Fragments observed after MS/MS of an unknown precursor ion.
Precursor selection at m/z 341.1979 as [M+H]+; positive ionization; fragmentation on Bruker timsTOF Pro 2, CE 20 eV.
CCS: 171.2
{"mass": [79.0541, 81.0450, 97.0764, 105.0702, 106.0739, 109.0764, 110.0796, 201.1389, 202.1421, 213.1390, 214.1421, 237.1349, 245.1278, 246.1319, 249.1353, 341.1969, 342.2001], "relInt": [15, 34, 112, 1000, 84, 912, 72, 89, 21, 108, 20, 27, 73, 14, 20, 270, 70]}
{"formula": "C19H24N4O2", "smiles": "CCn1cc(CNC(=O)C2CC(=O)N(Cc3ccc(C)cc3)C2)cn1"}
